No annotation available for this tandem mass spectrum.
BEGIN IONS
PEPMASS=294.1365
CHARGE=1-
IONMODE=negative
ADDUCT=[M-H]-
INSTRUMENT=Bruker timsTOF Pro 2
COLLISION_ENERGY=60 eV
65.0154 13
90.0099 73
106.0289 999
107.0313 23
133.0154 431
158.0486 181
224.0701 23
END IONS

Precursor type [M-H]-; M(neutral) = 294.1365 + 1.0073 = 295.1438 Da.
Candidates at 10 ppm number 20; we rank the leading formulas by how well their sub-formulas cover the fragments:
C16H17N5O +1.6 ppm, 99%
C13H18FN5O2 -2.3 ppm, 99%
C15H22ClN3O -4.6 ppm, 99%
C14H22N3O2P -4.0 ppm, 97%
C13H21N5OS -9.8 ppm, 97%
Parsimony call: C16H17N5O (+1.6 ppm, RDBE 11) beats C13H18FN5O2, which covers the fragments equally but needs more heteroatom kinds.
Fragment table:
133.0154 C5HN4O-, loss of C11H15N
90.0099 C4N3-, loss of C12H16N2O
Interpreted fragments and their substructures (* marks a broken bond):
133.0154 *C(=O)n1ncc(C#N)c1N
90.0099 *c1c(C#N)cnn1*
We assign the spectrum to 5-amino-1-{4-[(pyrrolidin-1-yl)methyl]benzoyl}-1H-pyrazole-4-carbonitrile, formula C16H17N5O, SMILES N#Cc1cnn(C(=O)c2ccc(CN3CCCC3)cc2)c1N.
